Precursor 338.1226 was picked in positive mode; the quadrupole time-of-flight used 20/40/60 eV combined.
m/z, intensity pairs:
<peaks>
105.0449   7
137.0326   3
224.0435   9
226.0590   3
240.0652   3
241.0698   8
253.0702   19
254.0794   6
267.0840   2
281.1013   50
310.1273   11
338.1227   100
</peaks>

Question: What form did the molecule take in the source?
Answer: [M+H]+
Question: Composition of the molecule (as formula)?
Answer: C15H14F3N5O
Question: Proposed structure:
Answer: CC1CN(c2cc(C(F)(F)F)nc(-c3cccnc3)n2)CC(=O)N1
